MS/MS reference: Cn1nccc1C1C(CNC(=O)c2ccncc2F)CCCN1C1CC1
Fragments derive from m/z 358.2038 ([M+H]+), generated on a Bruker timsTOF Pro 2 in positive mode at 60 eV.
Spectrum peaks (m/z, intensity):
- large [> 30 %]: 124.020 [C6H3FNO+]; 96.025 [C5H3FN+]; 95.062; 136.113
- medium [5–30 %]: 133.077; 146.084; 161.108; 131.062; 120.082; 145.077; 149.108; 122.097
